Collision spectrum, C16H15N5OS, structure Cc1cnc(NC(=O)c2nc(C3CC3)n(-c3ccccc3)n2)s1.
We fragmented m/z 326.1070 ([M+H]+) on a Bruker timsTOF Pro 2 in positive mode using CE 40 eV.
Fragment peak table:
77.039	13	C6H5+
89.039	6
91.054	7
92.050	3
105.045	3
117.045	38
119.060	4
141.012	26	C5H5N2OS+
144.081	10
145.040	7
158.072	5	C9H8N3+
159.092	3
170.072	23	C10H8N3+
186.103	77	C11H12N3+
212.082	100	C12H10N3O+
308.096	12	C16H14N5S+
CCS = 181.9
